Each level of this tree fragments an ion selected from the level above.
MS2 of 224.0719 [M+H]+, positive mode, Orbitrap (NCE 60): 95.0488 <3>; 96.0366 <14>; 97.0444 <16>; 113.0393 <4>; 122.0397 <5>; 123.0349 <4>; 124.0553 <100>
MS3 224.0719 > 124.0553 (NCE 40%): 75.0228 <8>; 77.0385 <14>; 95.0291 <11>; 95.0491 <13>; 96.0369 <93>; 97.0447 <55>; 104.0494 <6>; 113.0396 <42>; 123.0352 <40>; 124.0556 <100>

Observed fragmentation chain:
C11H11FNO3+ -(C4H4O3)-> C7H7FN+
1. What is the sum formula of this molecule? C11H10FNO3
2. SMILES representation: O=C(O)C1CC(=O)N(c2ccc(F)cc2)C1
